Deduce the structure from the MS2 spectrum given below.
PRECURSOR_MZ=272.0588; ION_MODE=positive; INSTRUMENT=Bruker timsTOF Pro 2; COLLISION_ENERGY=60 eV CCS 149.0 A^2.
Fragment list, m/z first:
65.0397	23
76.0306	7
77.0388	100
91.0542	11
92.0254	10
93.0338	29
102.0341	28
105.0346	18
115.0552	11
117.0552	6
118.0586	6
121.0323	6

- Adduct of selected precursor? [M+H]+
- Proposed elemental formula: C11H13NO5S
- Structure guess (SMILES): O=C(O)c1ccccc1S(=O)(=O)N1CCOCC1
- Best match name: 2-(morpholine-4-sulfonyl)benzoic acid
